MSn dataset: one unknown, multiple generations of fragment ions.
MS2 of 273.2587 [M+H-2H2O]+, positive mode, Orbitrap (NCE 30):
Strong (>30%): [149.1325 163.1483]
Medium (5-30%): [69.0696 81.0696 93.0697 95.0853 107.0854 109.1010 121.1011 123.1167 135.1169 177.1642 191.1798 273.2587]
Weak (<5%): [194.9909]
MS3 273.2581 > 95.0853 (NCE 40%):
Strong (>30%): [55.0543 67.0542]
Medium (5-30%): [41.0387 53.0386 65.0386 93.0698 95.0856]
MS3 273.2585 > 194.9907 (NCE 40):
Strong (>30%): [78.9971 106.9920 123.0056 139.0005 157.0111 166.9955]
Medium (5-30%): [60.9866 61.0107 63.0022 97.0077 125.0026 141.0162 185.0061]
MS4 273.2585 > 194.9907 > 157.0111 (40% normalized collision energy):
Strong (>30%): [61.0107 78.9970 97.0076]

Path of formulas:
C20H33+ -(C13H22)-> C7H11+
Give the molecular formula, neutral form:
C20H36O2
Classification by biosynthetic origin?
Terpenoids > Diterpenoids
Structure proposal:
C=CC(C)(O)CCC1C(C)(O)CCC2C(C)(C)CCCC21C
Putative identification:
Sclareol
